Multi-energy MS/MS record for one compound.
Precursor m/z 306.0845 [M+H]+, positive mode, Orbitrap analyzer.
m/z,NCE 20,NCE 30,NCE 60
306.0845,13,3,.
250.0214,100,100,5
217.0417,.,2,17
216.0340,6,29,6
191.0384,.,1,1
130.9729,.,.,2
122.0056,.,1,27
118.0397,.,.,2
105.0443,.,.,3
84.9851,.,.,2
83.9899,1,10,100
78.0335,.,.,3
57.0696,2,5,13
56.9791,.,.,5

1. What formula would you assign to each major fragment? 250.0214 C9H8N5S2+, 217.0417 C9H7N5S+, 216.0340 C9H6N5S+, 57.0696 C4H9+
2. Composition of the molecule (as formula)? C13H15N5S2
3. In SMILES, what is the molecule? n1nc(CSC(C)(C)C)n2nc(-c3cccnc3)sc12
